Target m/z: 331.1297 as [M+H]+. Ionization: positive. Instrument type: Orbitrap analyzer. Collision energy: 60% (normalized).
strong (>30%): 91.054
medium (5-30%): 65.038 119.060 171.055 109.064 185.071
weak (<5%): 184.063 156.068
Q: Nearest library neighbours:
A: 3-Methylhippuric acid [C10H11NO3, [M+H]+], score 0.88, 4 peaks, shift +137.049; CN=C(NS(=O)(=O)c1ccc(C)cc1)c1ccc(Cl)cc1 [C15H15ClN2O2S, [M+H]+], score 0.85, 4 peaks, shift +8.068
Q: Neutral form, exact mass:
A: 330.1229
Q: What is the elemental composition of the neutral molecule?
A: C18H14N6O
Q: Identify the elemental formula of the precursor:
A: C18H15N6O+
Q: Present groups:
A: amide, benzene ring, pyridine
Q: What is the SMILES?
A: Cc1ccc(-n2nnc(C(=O)Nc3cccc4ncccc34)n2)cc1
